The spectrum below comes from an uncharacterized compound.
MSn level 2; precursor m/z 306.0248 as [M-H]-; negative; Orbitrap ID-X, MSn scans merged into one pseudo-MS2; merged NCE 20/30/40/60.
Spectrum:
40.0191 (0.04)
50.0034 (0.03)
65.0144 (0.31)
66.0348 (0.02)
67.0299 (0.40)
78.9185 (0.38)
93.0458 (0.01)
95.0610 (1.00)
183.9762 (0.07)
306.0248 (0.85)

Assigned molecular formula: C13H14BrN3O
Which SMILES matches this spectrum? CCn1cc(C(=O)Nc2ccc(Br)c(C)c2)cn1
